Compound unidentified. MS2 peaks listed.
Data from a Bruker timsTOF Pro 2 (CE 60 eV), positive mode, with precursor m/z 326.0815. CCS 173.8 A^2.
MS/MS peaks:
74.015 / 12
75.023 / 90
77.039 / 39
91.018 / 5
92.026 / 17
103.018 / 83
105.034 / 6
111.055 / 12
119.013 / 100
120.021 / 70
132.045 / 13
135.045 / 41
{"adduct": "[M+H]+", "formula": "C13H15N3O5S", "smiles": "COC(=O)c1ccc(S(=O)(=O)NCCc2nc(C)no2)cc1", "name": "methyl 4-{[2-(3-methyl-1,2,4-oxadiazol-5-yl)ethyl]sulfamoyl}benzoate"}
